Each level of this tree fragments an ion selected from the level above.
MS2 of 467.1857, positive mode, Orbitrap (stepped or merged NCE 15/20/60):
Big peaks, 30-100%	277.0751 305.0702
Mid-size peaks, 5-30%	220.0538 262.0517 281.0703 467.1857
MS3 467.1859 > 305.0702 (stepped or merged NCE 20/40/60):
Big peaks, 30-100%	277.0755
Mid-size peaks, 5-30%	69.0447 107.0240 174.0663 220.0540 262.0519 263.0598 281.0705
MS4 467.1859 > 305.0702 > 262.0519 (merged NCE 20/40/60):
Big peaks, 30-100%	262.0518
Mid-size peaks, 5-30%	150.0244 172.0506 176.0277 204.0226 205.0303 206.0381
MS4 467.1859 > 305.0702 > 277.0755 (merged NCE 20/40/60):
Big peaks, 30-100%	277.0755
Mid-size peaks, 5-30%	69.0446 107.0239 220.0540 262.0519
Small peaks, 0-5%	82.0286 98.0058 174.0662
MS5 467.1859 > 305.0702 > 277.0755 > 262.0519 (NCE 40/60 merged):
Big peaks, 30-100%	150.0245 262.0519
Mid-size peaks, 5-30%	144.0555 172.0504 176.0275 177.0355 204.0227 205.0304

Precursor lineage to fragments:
C23H27N6O3S+ -(C10H14N2)-> C13H13N4O3S+ -(C2H3O)-> C11H10N4O2S+
C23H27N6O3S+ -(C10H14N2)-> C13H13N4O3S+ -(CO)-> C12H13N4O2S+ -(CH3)-> C11H10N4O2S+
1. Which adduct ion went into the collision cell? [M+H]+
2. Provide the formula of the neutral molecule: C23H26N6O3S
3. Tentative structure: Cn1c(=O)c2c(SCC(=O)N3CCN(c4ccccc4)CC3)nc(C3CC3)nc2n(C)c1=O
